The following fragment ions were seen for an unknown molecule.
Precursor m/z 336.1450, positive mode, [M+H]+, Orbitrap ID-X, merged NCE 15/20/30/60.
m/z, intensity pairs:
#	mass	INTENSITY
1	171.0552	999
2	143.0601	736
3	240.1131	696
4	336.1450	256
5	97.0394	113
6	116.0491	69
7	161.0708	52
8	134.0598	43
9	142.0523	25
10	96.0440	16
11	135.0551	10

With [M+H]+ as the ion type, we get M = 336.1450 - 1.0073 = 335.1377.
Within 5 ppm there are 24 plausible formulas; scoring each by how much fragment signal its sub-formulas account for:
C13H18ClN9 +1.1 ppm, 93%
C18H17N5O2 -1.5 ppm, 100%
C15H18FN5O3 -4.9 ppm, 100%
Candidate C18H17N5O2 preferred (-1.5 ppm, RDBE 13); candidates such as C15H18FN5O3 achieve the same coverage only with more heteroatom kinds.
Fragment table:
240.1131 C14H14N3O+, loss of C4H4N2O
171.0552 C10H7N2O+, loss of C8H11N3O
143.0601 C9H7N2+, loss of C9H11N3O2
134.0598 C8H8NO+, loss of C10H10N4O
116.0491 C8H6N+, loss of C10H12N4O2
97.0394 C4H5N2O+, loss of C14H13N3O
The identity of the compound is O=C(c1cccc(-n2cccn2)c1)N1CCC(Oc2ncccn2)C1, formula C18H17N5O2.
